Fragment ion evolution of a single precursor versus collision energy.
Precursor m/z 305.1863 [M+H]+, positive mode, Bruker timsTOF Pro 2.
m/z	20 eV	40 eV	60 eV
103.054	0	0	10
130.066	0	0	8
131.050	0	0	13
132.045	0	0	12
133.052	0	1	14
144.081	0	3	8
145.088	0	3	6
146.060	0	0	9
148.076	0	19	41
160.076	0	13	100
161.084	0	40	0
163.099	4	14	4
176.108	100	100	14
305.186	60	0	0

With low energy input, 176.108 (C11H14NO+) is the prominent product ion; with high energy input, 160.076 (C10H10NO+) is.
Annotate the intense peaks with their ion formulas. 176.108 C11H14NO+; 163.099 C10H13NO+; 161.084 C10H11NO+; 160.076 C10H10NO+; 148.076 C9H10NO+; 133.052 C8H7NO+; 132.045 C8H6NO+; 131.050 C9H7O+. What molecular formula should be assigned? C17H24N2O3. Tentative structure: COc1cccc2c1N(CC(=O)N1CCOC(C)C1)CCC2. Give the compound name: 2-(8-methoxy-1,2,3,4-tetrahydroquinolin-1-yl)-1-(2-methylmorpholin-4-yl)ethan-1-one.
